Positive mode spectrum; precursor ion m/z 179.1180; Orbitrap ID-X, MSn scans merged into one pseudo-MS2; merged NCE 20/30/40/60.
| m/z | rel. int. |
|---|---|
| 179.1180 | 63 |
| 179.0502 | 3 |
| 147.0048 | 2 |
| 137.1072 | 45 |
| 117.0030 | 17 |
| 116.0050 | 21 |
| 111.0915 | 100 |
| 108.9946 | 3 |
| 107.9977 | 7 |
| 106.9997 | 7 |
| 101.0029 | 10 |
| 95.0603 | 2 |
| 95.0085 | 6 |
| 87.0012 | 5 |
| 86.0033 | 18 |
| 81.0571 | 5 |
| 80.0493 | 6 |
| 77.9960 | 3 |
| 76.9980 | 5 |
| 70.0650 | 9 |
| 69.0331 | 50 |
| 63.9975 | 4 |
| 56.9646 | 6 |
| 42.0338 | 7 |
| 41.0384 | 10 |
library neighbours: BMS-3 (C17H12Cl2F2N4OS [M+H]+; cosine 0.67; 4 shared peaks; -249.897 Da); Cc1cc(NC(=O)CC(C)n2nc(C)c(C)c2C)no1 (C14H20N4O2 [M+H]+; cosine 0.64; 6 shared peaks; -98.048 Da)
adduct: [M+H-H2O]+
candidate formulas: C10H16N2O2 (+0.6 ppm), C5H17ClN6 (+4.9 ppm)
formula: C10H16N2O2
precursor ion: C10H15N2O+
fragments: 137.1072 C8H13N2+, 111.0915 C6H11N2+, 80.0493 C5H6N+, 69.0331 C4H5O+, 41.0384 C3H5+
groups: carboxylic acid, pyrazole
smiles: Cc1nn(C(C)CC(=O)O)c(C)c1C
